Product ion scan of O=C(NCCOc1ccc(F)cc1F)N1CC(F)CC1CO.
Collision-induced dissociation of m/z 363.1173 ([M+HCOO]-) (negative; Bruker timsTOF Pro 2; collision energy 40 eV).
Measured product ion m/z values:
129.0158,100|89.0028,6
Collision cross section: 178.8
